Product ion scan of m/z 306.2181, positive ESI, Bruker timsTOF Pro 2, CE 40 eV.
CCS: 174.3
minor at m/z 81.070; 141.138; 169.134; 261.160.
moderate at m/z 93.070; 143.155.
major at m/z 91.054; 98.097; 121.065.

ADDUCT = [M+H]+
FORMULA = C17H27N3O2
GROUPS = methoxy, tertiary amine, urea, benzene ring, piperidine
SMILES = COc1ccccc1CNC(=O)N1CCCCC1CN(C)C
